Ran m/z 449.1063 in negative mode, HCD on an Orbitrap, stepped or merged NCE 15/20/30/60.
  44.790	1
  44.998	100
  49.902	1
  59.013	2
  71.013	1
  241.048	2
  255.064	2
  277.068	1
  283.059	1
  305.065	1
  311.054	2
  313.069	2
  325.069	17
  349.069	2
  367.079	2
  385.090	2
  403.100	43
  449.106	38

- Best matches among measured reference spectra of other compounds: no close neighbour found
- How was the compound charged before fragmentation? [M+HCOO]-
- Formula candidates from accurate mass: C23H18FN2O2P (-2.2 ppm), C21H21FO5S (-3.2 ppm), C18H23Cl2F5 (-4.0 ppm); 97 CHNOPSFCl formulas within 5 ppm
- Formula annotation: C21H21FO5S
- Exercise: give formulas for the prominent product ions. 403.100 C21H20FO5S-
- Chemical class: Carbohydrates and carbohydrate conjugates
- What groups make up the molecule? alcohol; benzene ring; thiophene; aryl fluoride
- Name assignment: Ipragliflozin
- Propose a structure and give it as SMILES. OC1C(CO)OC(c2ccc(F)c(Cc3cc4ccccc4s3)c2)C(O)C1O
